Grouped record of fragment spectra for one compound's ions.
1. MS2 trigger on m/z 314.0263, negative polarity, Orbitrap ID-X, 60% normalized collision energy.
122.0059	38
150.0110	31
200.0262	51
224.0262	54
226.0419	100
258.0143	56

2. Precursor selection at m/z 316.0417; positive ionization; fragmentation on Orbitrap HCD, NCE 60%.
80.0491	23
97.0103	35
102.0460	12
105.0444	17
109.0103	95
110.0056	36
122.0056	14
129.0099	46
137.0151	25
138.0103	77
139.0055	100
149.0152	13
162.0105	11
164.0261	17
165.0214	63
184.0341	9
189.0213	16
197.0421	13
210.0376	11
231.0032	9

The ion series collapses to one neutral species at 315.0336 from 314.0263 as [M-H]-, 315.0344 from 316.0417 as [M+H]+.
Formula: C14H10ClN5S
Fragments: from the [M-H]- precursor, 122.0059 C6H4NS-
Smiles: Clc1ccc(C2C=C(c3cccs3)Nc3nnnn32)cc1
Name: 7-(4-chlorophenyl)-5-(2-thienyl)-4,7-dihydrotetraazolo[1,5-a]pyrimidine
